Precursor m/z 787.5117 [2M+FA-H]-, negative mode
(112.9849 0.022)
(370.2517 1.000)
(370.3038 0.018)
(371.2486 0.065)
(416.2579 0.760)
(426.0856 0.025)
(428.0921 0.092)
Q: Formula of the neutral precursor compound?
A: C22H33N3O2
Q: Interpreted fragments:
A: 370.2517 C22H32N3O2-
Q: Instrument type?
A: Bruker timsTOF Pro 2
Q: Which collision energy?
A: 20 eV
